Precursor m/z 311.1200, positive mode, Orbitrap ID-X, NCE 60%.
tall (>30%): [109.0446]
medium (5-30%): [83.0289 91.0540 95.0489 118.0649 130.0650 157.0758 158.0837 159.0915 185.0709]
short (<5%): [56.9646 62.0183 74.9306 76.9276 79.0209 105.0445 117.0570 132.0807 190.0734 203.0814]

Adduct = [M+H]+
Formula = C18H15FN2O2
Smiles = Cc1c(F)cccc1OC(=O)c1cnn(-c2ccccc2)c1C
